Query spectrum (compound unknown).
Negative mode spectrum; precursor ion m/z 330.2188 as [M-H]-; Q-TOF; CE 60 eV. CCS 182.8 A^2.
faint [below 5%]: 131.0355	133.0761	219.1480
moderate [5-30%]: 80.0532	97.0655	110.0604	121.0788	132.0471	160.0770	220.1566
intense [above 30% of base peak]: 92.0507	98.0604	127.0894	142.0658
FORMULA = C19H29N3O2
SMILES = c1cccc(CN2CCCC(C(N)=O)C2)c1NC(=O)CCC(C)C
